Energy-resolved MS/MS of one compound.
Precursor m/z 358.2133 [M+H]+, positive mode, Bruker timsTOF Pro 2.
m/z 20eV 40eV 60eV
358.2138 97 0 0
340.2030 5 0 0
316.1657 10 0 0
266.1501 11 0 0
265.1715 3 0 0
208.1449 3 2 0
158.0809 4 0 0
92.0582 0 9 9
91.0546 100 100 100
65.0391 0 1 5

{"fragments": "316.1657 C17H22N3O3+, 266.1501 C13H20N3O3+, 91.0546 C7H7+", "formula": "C20H27N3O3", "smiles": "CC(C)n1cc(C2CN(C(=O)COCc3ccccc3)CC2CO)cn1"}
